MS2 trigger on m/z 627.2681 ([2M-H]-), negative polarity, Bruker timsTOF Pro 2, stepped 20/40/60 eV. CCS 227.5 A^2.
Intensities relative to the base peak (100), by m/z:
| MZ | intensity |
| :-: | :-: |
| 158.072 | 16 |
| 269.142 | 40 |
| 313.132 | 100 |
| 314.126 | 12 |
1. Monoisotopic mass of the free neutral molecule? 314.1379
2. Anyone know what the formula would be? C16H18N4O3
3. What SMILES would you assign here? Cc1cc(-n2cncn2)ccc1C(=O)N1CCCC(C(=O)O)C1
4. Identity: 1-[2-methyl-4-(1H-1,2,4-triazol-1-yl)benzoyl]piperidine-3-carboxylic acid
